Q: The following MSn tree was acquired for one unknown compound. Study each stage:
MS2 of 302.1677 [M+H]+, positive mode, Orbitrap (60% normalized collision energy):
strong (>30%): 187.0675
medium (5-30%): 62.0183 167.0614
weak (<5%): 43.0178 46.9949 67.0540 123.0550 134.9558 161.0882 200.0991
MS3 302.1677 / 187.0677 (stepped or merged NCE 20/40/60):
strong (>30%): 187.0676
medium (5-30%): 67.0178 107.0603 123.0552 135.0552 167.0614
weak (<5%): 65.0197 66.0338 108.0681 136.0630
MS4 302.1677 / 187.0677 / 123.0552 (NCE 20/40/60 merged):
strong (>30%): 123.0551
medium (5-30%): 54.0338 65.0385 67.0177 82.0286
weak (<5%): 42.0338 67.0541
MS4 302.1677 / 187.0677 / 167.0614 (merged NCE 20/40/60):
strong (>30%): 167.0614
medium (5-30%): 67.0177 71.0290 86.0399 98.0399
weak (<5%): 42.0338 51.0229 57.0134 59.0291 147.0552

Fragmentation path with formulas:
C14H22F2N3O2+, minus C6H13NO gives C8H9F2N2O+, minus C2H2F2 gives C6H7N2O+
C14H22F2N3O2+, minus C6H13NO gives C8H9F2N2O+, minus FH gives C8H8FN2O+
Write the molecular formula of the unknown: C14H21F2N3O2
Structure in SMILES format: C(=O)(c1c(C)nn(CC(F)F)c1C)N(C)C1CCCOC1
